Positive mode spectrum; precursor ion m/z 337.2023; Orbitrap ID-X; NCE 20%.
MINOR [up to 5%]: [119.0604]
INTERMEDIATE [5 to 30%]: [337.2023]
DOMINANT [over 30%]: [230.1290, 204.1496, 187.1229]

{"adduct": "[M+H]+", "formula": "C20H24N4O", "smiles": "c1(C(NC(=O)NCc2ccccc2)C(C)CC)nc2ccccc2[nH]1"}
